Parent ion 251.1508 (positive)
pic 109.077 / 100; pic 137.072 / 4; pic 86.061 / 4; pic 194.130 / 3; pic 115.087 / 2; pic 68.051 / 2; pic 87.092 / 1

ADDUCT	[M+H]+
NEUTRAL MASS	250.1430
CANDIDATE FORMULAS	C12H18N4O2 (+2.2 ppm), C9H19FN4O3 (-2.4 ppm), C12H26OS2 (+4.1 ppm), C10H23N2O3P (-4.4 ppm), C11H22O6 (+7.5 ppm); 7 CHNOPSFCl formulas within 10 ppm
FORMULA	C12H18N4O2
FRAGMENTS	194.130 C10H16N3O+, 137.072 C7H9N2O+, 109.077 C6H9N2+, 86.061 C4H8NO+
NAME	4-[2-(3,5-dimethyl-1H-pyrazol-4-yl)acetyl]-1-methylpiperazin-2-one
SMILES	Cc1n[nH]c(C)c1CC(=O)N1CCN(C)C(=O)C1
INSTRUMENT	Bruker timsTOF Pro 2
COLLISION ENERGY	40 eV
CCS	161.0
